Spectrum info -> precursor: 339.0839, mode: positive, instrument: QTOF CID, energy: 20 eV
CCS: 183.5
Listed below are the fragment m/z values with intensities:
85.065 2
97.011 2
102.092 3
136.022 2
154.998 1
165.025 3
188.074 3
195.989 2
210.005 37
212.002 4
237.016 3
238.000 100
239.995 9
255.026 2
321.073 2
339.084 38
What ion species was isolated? [M+H]+. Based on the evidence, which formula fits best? C15H18N2O3S2. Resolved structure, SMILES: O=C(CSCc1cc(-c2cccs2)on1)NC1CCOCC1.
